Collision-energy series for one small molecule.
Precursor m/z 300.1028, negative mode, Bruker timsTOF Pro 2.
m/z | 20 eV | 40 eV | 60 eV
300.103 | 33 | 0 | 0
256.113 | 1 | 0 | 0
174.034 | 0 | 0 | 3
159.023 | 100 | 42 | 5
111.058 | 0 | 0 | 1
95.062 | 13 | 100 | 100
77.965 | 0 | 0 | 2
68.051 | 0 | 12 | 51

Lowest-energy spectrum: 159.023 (C5H7N2O2S-) on top. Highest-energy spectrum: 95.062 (C5H7N2-) on top.
Anyone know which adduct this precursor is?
[M-H]-
Provide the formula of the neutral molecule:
C12H19N3O4S
Can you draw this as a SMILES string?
O=C(O)C1C(C)CCCN1S(=O)(=O)c1c(C)cnn1C
